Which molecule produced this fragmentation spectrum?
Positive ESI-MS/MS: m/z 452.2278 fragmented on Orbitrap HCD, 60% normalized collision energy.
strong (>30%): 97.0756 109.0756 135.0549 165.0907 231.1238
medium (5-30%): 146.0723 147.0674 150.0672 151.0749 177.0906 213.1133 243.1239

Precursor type [M+H]+; M(neutral) = 452.2278 - 1.0073 = 451.2205 Da.
Mass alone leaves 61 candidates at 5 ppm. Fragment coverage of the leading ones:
C19H29F4N5O3 -0.3 ppm, 100%
C18H30N9O3P -0.9 ppm, 100%
C19H30ClN9O2 -1.3 ppm, 100%
C24H29N5O4 -3.2 ppm, 100%
Equal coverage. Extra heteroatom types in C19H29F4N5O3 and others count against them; C24H29N5O4 stands (-3.2 ppm, RDBE 13).
How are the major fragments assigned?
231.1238 C12H15N4O+, loss of C12H15NO3
165.0907 C10H13O2+, loss of C14H17N5O2
135.0549 C7H7N2O+, loss of C17H23N3O3
109.0756 C6H9N2+, loss of C18H21N3O4
97.0756 C5H9N2+, loss of C19H21N3O4
Bond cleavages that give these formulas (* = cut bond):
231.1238 *n1c(-n2nc(C)cc2C)nc2c(c1=O)CCC2
165.0907 *CCc1ccc(OC)c(OC)c1
135.0549 *c1nc2c(c(=O)n1*)CCC2
97.0756 *n1nc(C)cc1C
Formula C24H29N5O4 - structure COc1ccc(CCNC(=O)Cn2c(-n3nc(C)cc3C)nc3c(c2=O)CCC3)cc1OC.
